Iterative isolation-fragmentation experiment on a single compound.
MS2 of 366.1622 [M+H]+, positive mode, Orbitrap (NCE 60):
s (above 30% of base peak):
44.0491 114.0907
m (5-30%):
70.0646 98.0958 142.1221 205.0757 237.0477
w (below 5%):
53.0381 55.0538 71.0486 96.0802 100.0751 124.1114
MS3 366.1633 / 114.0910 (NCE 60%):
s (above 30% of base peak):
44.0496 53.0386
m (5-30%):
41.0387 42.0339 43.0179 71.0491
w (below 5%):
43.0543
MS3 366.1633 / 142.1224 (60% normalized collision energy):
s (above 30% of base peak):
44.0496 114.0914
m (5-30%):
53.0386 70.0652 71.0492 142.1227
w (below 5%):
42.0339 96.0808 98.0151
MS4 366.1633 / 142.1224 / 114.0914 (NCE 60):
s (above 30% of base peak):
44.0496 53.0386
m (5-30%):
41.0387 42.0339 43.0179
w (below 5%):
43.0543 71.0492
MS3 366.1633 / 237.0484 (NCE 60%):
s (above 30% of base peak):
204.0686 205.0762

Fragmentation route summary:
C21H24N3OS+, minus C15H12N2S gives C6H12NO+
C21H24N3OS+, minus C13H8N2S gives C8H16NO+, minus C2H4 gives C6H12NO+
C21H24N3OS+, minus C7H15NO gives C14H9N2S+
formula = C21H23N3OS
class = Phenothiazines
smiles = N#Cc1ccc2c(c1)N(CCCN1CCC(O)CC1)c1ccccc1S2
name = periciazine
